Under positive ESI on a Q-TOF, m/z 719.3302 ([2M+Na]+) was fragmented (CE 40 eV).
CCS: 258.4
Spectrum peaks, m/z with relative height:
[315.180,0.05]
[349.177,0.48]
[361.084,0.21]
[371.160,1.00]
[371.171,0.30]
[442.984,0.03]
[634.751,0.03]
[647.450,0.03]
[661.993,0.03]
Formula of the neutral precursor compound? C19H20N6O. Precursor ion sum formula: C38H40N12NaO2+.
